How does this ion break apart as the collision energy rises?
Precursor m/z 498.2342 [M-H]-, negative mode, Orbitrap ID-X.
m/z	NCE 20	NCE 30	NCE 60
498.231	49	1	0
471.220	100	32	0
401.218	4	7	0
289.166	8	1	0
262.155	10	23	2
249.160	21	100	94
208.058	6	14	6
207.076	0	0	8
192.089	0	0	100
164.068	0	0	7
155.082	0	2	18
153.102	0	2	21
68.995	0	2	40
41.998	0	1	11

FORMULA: C23H32F3N5O4
SMILES: CC(C)(C)C(NC(=O)C(F)(F)F)C(=O)N1CC2C(C1C(=O)NC(C#N)CC1CCNC1=O)C2(C)C
NAME: Nirmatrelvir
